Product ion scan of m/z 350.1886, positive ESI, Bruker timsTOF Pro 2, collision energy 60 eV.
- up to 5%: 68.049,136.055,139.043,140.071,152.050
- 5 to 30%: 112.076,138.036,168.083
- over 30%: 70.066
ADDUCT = [M+H]+
FORMULA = C18H24FN3O3
SMILES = COc1cc(F)ccc1N1CCN(C(=O)C2CCCN2C(C)=O)CC1
